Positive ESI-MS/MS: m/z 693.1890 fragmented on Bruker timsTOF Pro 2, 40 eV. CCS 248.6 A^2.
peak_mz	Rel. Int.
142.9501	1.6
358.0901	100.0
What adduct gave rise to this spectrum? [2M+Na]+. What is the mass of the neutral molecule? 335.1003. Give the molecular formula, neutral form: C14H19F2NO4S. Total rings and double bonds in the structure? 5.
